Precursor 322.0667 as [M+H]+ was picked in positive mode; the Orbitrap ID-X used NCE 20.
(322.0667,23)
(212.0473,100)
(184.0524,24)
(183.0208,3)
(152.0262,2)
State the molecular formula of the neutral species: C16H16ClNO2S. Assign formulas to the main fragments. 212.0473 C10H11ClNO2+, 184.0524 C9H11ClNO+. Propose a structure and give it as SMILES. COC(=O)C(c1ccccc1Cl)N1CCc2ccsc2C1.
